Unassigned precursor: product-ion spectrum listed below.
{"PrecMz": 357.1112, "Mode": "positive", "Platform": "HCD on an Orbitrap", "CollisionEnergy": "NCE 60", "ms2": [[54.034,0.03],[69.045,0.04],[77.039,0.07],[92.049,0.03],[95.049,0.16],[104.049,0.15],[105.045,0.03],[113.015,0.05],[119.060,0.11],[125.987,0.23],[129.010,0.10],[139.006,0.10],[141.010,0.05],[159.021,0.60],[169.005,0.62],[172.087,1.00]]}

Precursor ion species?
[M+H]+
From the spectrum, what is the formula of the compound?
C18H17ClN4O2
Candidate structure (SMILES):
c1ccccc1-c1n[nH]c(CCNC(=O)c2cc(Cl)cc(OC)c2)n1
